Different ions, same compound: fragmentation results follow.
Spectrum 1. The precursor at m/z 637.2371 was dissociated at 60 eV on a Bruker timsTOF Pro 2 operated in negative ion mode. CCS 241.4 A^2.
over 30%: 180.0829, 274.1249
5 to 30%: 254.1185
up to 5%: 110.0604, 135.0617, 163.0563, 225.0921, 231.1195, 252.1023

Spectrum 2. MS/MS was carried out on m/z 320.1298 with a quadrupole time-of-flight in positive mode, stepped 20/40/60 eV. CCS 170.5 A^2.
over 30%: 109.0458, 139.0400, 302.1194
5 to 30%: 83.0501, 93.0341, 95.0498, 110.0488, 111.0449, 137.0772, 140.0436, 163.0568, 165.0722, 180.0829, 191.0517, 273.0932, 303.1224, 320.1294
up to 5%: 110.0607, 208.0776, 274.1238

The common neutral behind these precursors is 319.1222 from 637.2371 as [2M-H]-; 319.1225 from 320.1298 as [M+H]+.
Formula: C17H18FNO4
Label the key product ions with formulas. from the [M+H]+ precursor, 302.1194 C17H17FNO3+, 273.0932 C16H14FO3+, 165.0722 C10H10FO+, 137.0772 C9H10F+, 109.0458 C7H6F+
Annotation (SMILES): c1(F)cccc(CC(C)C(=O)NCc2cc(C)c(C(=O)O)o2)c1
